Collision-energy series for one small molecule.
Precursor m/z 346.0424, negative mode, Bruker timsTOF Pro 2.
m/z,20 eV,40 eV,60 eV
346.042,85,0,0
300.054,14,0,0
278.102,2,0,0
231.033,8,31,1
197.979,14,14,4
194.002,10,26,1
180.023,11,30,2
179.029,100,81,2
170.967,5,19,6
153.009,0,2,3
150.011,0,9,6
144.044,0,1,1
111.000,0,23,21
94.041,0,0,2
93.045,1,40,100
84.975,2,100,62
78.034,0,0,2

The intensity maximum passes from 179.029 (C8H7N2OS-) at low energy to 93.045 (C5H5N2-) at high energy.
1. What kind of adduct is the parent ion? [M-H]-
2. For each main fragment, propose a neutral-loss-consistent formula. 300.054 C15H11ClN3O2-; 197.979 C8H5ClNOS-; 194.002 C9H5ClNO2-; 180.023 C9H7ClNO-; 179.029 C8H7N2OS-; 111.000 C6H4Cl-; 93.045 C5H5N2-; 84.975 C3HOS-
3. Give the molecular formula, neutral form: C16H14ClN3O2S
4. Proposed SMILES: O=C(Nc1cccnc1)C1CSCN1C(=O)c1ccc(Cl)cc1
